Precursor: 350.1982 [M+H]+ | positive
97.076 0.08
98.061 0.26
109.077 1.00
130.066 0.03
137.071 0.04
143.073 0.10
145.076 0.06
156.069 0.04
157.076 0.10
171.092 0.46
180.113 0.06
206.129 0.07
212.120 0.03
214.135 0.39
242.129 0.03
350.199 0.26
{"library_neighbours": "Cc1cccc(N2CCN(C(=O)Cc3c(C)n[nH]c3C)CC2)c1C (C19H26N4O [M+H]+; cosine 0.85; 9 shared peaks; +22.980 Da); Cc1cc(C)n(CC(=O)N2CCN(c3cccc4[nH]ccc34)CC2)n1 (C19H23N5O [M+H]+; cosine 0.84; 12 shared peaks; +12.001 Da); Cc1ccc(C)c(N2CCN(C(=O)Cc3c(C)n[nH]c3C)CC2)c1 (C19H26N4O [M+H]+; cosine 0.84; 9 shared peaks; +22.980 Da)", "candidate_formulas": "C20H23N5O (+1.9 ppm), C18H28N3O2P (-2.8 ppm), C17H33ClNO2P (-8.1 ppm); 29 CHNOPSFCl formulas within 10 ppm", "formula": "C20H23N5O", "fragments": "214.135 C13H16N3+; 206.129 C11H16N3O+; 171.092 C11H11N2+; 157.076 C10H9N2+; 145.076 C9H9N2+; 109.077 C6H9N2+; 98.061 C5H8NO+; 97.076 C5H9N2+", "smiles": "Cc1cc(C)n(CC(=O)N2CCN(c3ccnc4ccccc34)CC2)n1", "instrument": "Bruker timsTOF Pro 2", "collision_energy": "40 eV", "ccs": "180.4"}
